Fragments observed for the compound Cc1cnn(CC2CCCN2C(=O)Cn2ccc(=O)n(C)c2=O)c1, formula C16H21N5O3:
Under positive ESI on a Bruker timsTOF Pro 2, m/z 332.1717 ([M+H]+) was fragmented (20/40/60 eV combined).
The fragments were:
**high [30-100%]** 250.120, 332.172
**mid [5-30%]** 82.029, 84.081, 112.077, 139.051, 166.135, 167.046, 193.098
**low [0-5%]** 165.103
